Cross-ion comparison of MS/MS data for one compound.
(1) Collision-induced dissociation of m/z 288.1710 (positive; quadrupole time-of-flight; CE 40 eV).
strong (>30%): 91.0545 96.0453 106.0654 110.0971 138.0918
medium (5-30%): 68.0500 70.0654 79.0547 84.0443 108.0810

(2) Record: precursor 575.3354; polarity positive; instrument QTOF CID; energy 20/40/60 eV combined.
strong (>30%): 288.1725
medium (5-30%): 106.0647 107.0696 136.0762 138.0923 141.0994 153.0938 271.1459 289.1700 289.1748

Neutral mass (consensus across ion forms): 287.1637 from 288.1710 as [M+H]+; 287.1641 from 575.3354 as [2M+H]+
1. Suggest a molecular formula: C16H21N3O2
2. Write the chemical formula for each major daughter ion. from the [M+H]+ precursor, 138.0918 C8H12NO+, 110.0971 C7H12N+, 106.0654 C7H8N+, 96.0453 C5H6NO+, 91.0545 C7H7+
3. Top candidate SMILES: C1C(=O)N(C2CC2C)CC1NC(=O)C(N)c1ccccc1
